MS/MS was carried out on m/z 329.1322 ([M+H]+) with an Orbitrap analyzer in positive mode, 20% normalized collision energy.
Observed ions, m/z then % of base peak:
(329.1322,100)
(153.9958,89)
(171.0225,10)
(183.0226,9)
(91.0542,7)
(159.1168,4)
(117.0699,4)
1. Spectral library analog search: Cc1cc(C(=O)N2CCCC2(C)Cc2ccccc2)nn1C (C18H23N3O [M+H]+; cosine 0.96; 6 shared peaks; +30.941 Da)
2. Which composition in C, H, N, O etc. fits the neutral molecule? C18H20N2O2S
3. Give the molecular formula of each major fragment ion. 183.0226 C7H7N2O2S+, 171.0225 C6H7N2O2S+, 153.9958 C6H4NO2S+
4. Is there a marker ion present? 91.0542 = benzyl/tropylium
5. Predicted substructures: amide, benzene ring, pyrrolidine, thiophene
6. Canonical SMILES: NC(=O)c1csc(C(=O)N2CCCC2CCc2ccccc2)c1
